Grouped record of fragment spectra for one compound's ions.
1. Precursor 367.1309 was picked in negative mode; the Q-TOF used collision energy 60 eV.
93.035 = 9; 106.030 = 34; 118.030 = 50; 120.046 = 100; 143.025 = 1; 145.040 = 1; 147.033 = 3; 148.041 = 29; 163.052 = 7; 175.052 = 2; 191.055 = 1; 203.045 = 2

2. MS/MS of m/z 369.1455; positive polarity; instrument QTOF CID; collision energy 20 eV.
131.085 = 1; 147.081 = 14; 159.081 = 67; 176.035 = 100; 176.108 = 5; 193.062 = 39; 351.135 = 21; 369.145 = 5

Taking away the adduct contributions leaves 368.1382 from 367.1309 as [M-H]-, 368.1382 from 369.1455 as [M+H]+.
Question: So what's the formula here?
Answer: C20H20N2O5
Question: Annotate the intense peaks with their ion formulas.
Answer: from the [M-H]- precursor, 148.041 C8H6NO2-; 120.046 C7H6NO-; 118.030 C7H4NO-; 106.030 C6H4NO-; 93.035 C6H5O-
Question: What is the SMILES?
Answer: c1c(C(=O)NCC(Cc2cccc(C)c2)C(=O)O)ccc2c1OCC(=O)N2
